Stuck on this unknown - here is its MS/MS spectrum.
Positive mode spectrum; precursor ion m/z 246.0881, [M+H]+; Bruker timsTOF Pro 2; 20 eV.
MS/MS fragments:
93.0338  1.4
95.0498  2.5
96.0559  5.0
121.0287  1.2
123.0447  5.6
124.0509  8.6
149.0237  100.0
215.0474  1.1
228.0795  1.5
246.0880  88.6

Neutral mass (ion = [M+H]+): 246.0881 - 1.0073 = 245.0808 Da.
There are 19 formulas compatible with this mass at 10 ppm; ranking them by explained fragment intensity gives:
C12H11N3O3 +3.2 ppm, 100%
C7H12ClN7O +6.7 ppm, 98%
C10H13F2N3S +4.1 ppm, 87%
Chosen: C12H11N3O3. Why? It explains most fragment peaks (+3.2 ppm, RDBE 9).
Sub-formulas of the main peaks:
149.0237 C8H5O3+, loss of C4H7N3
124.0509 C5H6N3O+, loss of C7H6O2
123.0447 C7H7O2+, loss of C5H5N3O
96.0559 C4H6N3+, loss of C8H6O3
The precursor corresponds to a C12H11N3O3 species with structure Cn1cc(NC(=O)c2ccc3c(c2)OCO3)cn1.
